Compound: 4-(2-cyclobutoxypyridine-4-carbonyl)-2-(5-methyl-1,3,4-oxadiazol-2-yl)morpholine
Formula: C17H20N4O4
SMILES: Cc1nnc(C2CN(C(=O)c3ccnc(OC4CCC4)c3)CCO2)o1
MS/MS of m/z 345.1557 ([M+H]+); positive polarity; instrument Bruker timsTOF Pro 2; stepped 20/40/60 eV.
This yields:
m/z	Intensity
291.109	100
345.156	88
122.024	64
94.029	28
165.066	19
207.077	18
249.099	8
66.034	6
114.055	5
181.098	5
85.040	5
189.066	4
166.063	4
127.050	4
145.040	3
139.087	3
121.040	2
67.018	2
177.067	2
176.071	2
